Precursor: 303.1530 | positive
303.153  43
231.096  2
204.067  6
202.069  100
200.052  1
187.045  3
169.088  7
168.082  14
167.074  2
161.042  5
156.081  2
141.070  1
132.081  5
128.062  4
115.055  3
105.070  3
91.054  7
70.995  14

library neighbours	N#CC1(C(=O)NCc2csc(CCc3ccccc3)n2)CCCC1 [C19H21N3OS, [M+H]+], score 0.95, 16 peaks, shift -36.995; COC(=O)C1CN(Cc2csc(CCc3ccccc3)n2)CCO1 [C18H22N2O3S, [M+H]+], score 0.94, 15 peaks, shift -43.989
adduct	[M+H]+
candidate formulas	C17H22N2OS (+1.5 ppm), C7H20F2N8OS (+2.8 ppm), C15H27O2PS (-4.0 ppm), C16H27ClOS (-4.6 ppm), C11H24F2N2O3S (-6.1 ppm); 33 CHNOPSFCl formulas within 10 ppm
formula	C17H22N2OS
diagnostic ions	91.054 = benzyl/tropylium
smiles	c1(CNC2CCOCC2)csc(CCc2ccccc2)n1
name	N-{[2-(2-phenylethyl)-1,3-thiazol-4-yl]methyl}oxan-4-amine
instrument	Bruker timsTOF Pro 2
collision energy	stepped 20/40/60 eV
ccs	167.5
